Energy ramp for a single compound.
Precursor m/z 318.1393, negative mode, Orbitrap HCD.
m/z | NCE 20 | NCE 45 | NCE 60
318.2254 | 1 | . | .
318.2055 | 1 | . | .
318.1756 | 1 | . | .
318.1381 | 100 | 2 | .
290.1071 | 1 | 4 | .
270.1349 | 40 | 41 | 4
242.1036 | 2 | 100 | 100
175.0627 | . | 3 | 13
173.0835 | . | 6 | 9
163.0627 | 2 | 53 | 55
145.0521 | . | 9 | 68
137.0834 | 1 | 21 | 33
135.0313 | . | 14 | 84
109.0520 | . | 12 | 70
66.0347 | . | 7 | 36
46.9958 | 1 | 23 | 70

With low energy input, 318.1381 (C15H20N5OS-) is the prominent product ion; with high energy input, 242.1036 (C12H12N5O-) is.
1. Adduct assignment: [M-H]-
2. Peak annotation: 270.1349 C14H16N5O-; 242.1036 C12H12N5O-; 175.0627 C8H7N4O-; 163.0627 C7H7N4O-; 145.0521 C7H5N4-; 137.0834 C6H9N4-; 135.0313 C5H3N4O-; 109.0520 C4H5N4-
3. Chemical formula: C15H21N5OS
4. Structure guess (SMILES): C1CCC1c1nc(NC(=O)C(CCSC)n2cccc2)n[nH]1
